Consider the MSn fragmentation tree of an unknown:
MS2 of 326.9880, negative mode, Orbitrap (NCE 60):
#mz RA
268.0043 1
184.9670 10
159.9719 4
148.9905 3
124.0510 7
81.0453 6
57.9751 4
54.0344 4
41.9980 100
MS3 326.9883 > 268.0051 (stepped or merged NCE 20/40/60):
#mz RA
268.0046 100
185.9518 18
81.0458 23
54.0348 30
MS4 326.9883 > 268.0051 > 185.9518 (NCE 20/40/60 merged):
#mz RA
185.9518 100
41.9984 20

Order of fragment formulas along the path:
C12H9Cl2N4OS- -(CHNS)-> C11H8Cl2N3O-
ADDUCT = [M-H]-
FORMULA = C12H10Cl2N4OS
SMILES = Cn1nccc1C(=O)NC(=S)Nc1cc(Cl)cc(Cl)c1
